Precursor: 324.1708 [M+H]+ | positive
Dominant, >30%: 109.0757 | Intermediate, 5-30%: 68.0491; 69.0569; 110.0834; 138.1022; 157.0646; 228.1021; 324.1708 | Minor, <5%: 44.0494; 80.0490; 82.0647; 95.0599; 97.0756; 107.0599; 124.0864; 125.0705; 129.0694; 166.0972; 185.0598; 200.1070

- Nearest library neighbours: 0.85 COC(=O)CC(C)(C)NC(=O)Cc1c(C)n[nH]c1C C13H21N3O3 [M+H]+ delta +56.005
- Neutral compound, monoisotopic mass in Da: 323.1634
- Empirical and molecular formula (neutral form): C19H21N3O2
- Peak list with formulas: 138.1022 C7H12N3+; 109.0757 C6H9N2+; 68.0491 C4H6N+
- Translate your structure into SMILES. Cc1nn(C)cc1CN(C)C(=O)COc1ccc2ccccc2c1
- MS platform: Orbitrap ID-X
- Which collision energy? merged NCE 20/30/60
